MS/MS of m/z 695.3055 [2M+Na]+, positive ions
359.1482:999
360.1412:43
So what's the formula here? C19H20N4O2
Which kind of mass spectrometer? Bruker timsTOF Pro 2
Which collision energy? 20/40/60 eV combined
Collision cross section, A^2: 271.1
